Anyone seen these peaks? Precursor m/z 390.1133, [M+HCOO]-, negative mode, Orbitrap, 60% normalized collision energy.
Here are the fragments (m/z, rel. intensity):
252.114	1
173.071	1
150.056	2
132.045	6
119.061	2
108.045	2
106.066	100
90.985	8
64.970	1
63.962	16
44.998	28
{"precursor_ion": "C18H20N3O5S-", "formula": "C17H19N3O3S", "rdbe": "10", "smiles": "Cc1ccc(CC(=O)Nc2cccc(N3CCCS3(=O)=O)c2)cn1"}
